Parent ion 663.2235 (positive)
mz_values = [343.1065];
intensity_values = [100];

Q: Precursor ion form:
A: [2M+Na]+
Q: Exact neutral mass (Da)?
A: 320.1172
Q: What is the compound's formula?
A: C16H17FN2O4
Q: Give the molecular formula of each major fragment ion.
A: 343.1065 C16H17FN2NaO4+
Q: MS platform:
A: Bruker timsTOF Pro 2
Q: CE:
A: 40 eV
Q: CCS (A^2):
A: 232.1
